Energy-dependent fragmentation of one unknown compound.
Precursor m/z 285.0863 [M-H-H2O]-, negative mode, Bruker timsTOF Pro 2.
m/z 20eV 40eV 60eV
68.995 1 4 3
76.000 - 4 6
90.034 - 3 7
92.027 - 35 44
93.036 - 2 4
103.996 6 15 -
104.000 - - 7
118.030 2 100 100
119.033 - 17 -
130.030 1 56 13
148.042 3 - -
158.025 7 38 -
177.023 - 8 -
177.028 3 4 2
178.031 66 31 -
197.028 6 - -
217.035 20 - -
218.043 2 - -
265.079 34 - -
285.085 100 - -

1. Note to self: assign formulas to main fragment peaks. 178.031 C12H4NO-, 158.025 C9H4NO2-, 130.030 C8H4NO-, 118.030 C7H4NO-
2. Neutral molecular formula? C15H16N2O5
3. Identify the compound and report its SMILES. c1c(C(=O)N(CCC)CC(=O)O)ccc2c1C(=O)N(C)C2=O
